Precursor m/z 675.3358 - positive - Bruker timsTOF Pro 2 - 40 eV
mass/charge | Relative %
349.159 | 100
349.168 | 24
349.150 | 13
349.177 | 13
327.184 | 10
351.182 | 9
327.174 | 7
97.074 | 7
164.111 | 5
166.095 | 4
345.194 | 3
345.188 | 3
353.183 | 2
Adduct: [2M+Na]+
Formula: C18H22N4O2
Rdbe: 10
Smiles: CC(NC(=O)Nc1cnc(-c2ccccc2)nc1)C1CCOCC1
